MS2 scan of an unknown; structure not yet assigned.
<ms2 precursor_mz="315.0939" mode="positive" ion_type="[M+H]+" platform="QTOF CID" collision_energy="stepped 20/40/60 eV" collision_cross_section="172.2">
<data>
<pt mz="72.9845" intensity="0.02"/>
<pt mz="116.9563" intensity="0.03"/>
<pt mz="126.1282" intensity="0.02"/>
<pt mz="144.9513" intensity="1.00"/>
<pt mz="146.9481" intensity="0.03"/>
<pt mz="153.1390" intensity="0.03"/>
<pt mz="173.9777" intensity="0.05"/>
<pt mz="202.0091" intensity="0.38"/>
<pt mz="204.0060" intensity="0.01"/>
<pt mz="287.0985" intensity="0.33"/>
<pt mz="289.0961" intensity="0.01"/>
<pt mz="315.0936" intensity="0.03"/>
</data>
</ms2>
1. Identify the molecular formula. C14H19ClN2O2S
2. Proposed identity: 4-(4-chlorothiophene-2-carbonyl)-3-(2-methylpropyl)-1,4-diazepan-2-one
3. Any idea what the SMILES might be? C(C)(C)CC1C(=O)NCCCN1C(=O)c1cc(Cl)cs1
